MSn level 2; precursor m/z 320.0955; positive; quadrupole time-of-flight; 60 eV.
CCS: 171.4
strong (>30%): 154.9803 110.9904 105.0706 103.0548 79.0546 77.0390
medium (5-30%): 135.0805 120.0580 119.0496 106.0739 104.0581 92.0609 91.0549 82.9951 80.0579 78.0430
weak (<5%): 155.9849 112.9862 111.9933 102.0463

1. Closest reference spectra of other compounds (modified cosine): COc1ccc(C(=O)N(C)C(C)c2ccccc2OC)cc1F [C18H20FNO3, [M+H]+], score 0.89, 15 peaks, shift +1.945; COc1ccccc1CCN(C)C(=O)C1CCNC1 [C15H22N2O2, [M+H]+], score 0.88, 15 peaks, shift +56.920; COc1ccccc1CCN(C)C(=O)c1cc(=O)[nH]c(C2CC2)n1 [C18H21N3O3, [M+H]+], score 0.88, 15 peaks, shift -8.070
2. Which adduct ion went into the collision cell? [M+H]+
3. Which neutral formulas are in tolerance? C16H17NO4S (+1.2 ppm), C16H15ClFN3O (-1.7 ppm), C11H18ClN5O2S (+3.9 ppm), C12H19ClN3O3P (+9.3 ppm), C13H21NO4S2 (-9.3 ppm); 56 CHNOPSFCl formulas within 10 ppm
4. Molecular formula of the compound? C16H17NO4S
5. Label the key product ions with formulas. 154.9803 C6H3O3S+, 110.9904 C5H3OS+, 105.0706 C8H9+, 103.0548 C8H7+, 91.0549 C7H7+, 82.9951 C4H3S+, 79.0546 C6H7+, 77.0390 C6H5+
6. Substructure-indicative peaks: 91.0549 = benzyl/tropylium, 77.0390 = phenyl
7. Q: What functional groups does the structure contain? carboxylic acid; amide; methoxy; benzene ring; thiophene
8. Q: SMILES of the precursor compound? COc1ccccc1CCN(C)C(=O)c1ccc(C(=O)O)s1
